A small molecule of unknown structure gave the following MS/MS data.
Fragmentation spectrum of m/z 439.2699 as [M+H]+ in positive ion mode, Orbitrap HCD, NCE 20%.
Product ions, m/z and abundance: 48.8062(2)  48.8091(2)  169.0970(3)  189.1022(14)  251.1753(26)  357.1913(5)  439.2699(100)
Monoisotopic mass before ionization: 438.2631
Precursor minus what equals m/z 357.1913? C6H10
Assigned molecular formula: C25H34N4O3
Anyone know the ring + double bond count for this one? 11
What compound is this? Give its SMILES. CC(=O)N1CCc2cc(N3CC(C(=O)N4CCN(C5CCCCC5)CC4)CC3=O)ccc21
Identify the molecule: 1-(1-ACETYL-2,3-DIHYDRO-1H-INDOL-5-YL)-4-(4-CYCLOHEXYLPIPERAZINE-1-CARBONYL)PYRROLIDIN-2-ONE
